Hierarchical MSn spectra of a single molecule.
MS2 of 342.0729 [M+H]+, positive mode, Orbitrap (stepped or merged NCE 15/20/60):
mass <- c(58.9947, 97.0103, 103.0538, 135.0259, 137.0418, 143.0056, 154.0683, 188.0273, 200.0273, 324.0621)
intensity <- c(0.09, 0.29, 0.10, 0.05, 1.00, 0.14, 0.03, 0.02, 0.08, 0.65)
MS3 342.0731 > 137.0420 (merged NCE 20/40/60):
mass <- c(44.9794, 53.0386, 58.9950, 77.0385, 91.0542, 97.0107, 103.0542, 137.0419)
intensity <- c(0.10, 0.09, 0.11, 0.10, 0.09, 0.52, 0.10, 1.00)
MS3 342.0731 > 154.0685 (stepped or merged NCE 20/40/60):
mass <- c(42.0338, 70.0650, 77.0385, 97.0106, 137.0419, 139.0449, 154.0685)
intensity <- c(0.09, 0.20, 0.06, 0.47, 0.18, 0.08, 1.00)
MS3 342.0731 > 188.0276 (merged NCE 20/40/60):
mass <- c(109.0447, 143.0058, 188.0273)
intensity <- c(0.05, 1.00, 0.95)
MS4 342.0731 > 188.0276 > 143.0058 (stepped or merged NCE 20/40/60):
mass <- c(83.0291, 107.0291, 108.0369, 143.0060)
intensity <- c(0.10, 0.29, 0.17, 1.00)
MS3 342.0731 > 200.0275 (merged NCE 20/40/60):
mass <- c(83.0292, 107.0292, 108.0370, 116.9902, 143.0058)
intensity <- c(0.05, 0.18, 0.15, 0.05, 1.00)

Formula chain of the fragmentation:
C16H18ClFNO2S+ -(C8H9ClFNO2)-> C8H9S+
C16H18ClFNO2S+ -(C8H6ClFO2)-> C8H12NS+
C16H18ClFNO2S+ -(C8H10OS)-> C8H8ClFNO+ -(CH3NO)-> C7H5ClF+
C16H18ClFNO2S+ -(C7H10OS)-> C9H8ClFNO+
1. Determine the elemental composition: C16H17ClFNO2S
2. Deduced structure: CC(O)(CNC(=O)Cc1c(F)cccc1Cl)Cc1ccsc1
3. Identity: 2-(2-chloro-6-fluorophenyl)-N-{2-hydroxy-2-[(thiophen-3-yl)methyl]propyl}acetamide
